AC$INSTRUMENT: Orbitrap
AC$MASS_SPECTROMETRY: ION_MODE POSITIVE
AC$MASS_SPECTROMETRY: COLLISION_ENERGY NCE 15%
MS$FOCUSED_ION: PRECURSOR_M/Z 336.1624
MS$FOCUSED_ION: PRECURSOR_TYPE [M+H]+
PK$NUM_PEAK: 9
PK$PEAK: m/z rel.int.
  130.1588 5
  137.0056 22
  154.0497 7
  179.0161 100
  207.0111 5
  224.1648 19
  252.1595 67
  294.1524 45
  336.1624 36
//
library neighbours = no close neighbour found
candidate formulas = C18H25NO3S (-1.2 ppm), C12H24F3NO6 (-1.3 ppm), C11H22FN7O2S (+3.4 ppm), C18H23ClFN3 (-4.0 ppm); 18 CHNOPSFCl formulas within 5 ppm
formula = C18H25NO3S
precursor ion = C18H26NO3S+
fragments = 294.1524 C16H24NO2S+; 252.1595 C14H22NO3+; 179.0161 C9H7O2S+
rdbe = 7
smiles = CCCCC(CC)CN1C(=O)C(O)=C(C(C)=O)C1c1cccs1
